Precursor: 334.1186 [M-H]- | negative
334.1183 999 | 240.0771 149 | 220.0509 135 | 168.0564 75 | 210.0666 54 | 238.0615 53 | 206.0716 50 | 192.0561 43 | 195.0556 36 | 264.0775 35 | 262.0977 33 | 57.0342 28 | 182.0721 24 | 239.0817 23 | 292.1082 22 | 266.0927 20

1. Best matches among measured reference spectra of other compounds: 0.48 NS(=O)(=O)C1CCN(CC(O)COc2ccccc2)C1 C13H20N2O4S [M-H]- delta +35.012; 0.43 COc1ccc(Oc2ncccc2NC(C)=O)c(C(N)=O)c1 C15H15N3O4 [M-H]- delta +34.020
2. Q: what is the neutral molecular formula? C19H17N3O3
3. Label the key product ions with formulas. 240.0771 C13H10N3O2-, 220.0509 C13H6N3O-, 210.0666 C12H8N3O-
4. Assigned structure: c1cc(CO)oc1-c1ccc2ncnc(NCc3ccc(C)o3)c2c1
5. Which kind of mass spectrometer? Orbitrap ID-X
6. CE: stepped or merged NCE 20/45/60
